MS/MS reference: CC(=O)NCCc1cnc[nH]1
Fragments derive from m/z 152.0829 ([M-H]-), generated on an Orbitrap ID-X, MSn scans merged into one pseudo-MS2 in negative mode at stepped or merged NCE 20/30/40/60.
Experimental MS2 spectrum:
peak_mz = 41.998,58.029,80.038,81.046,110.072,152.082
I = 4,5,27,15,100,6
